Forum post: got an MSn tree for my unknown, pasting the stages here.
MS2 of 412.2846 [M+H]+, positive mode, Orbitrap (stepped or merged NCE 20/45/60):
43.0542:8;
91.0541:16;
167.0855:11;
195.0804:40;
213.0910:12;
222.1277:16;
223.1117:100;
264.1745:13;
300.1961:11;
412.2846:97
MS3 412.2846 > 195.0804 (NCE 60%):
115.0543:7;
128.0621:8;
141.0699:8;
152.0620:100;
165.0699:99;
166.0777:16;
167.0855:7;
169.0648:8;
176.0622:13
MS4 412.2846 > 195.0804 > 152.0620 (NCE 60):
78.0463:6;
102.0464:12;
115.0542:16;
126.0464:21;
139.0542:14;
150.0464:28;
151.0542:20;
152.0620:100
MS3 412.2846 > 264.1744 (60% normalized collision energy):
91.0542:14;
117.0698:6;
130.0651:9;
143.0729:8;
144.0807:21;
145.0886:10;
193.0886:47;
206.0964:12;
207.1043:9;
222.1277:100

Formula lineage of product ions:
C26H38NO3+ -(C12H27NO2)-> C14H11O+ -(C2H3O)-> C12H8+
C26H38NO3+ -(C7H16O3)-> C19H22N+
FORMULA: C26H37NO3
CLASS: Diphenylmethanes
SMILES: CC(C)C(=O)Oc1ccc(CO)cc1C(CCN(C(C)C)C(C)C)c1ccccc1
NAME: Fesoterodine
